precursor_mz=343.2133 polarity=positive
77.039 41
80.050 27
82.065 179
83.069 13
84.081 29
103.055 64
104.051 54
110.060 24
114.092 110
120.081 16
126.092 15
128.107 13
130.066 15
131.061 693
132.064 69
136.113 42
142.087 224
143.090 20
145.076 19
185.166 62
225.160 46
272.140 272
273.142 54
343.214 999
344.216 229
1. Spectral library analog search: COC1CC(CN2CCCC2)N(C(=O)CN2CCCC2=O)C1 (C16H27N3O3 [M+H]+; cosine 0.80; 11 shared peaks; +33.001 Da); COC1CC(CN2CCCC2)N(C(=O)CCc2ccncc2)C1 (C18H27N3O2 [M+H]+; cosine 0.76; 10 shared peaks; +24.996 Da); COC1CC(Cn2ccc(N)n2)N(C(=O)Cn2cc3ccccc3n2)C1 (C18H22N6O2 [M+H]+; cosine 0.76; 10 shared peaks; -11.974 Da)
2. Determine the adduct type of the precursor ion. [M+H]+
3. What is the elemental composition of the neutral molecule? C19H26N4O2
4. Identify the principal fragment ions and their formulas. 272.140 C15H18N3O2+; 142.087 C7H12NO2+; 131.061 C8H7N2+; 114.092 C6H12NO+; 82.065 C5H8N+
5. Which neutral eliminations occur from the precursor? C4H9N (pyrrolidine) to 272.140
6. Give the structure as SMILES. COC1CC(CN2CCCC2)N(C(=O)Cn2ncc3ccccc32)C1
7. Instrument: Bruker timsTOF Pro 2
8. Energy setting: 20/40/60 eV combined
9. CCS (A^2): 177.2
